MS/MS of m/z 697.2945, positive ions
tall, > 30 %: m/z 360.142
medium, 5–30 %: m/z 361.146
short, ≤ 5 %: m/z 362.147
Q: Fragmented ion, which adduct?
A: [2M+Na]+
Q: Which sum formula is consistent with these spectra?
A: C17H23NO6
Q: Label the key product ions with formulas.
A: 360.142 C17H23NNaO6+
Q: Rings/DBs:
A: 7
Q: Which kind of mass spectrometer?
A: Bruker timsTOF Pro 2
Q: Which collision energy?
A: 20 eV
Q: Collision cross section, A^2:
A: 238.0
